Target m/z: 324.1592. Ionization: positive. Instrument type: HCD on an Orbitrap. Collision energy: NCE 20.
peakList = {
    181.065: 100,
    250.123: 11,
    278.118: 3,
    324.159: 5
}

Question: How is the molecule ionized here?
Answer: [M+H]+
Question: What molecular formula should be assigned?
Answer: C20H21NO3
Question: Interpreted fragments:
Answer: 250.123 C17H16NO+; 181.065 C13H9O+
Question: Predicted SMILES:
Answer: CCOC(=O)C1CCCN1C(=O)c1ccc(-c2ccccc2)cc1
